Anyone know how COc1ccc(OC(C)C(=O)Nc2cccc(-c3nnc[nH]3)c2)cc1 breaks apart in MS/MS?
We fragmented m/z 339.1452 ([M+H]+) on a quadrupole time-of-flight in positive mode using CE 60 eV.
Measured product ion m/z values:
109.0289; 253 C6H5O2+
118.0585; 157
119.0591; 122
132.0684; 121
133.0641; 999 C9H9O+
160.0746; 696
171.0676; 128 C9H7N4+
172.0742; 187
172.0877; 245
187.0987; 410 C10H11N4+
200.0698; 620
215.0931; 970 C11H11N4O+
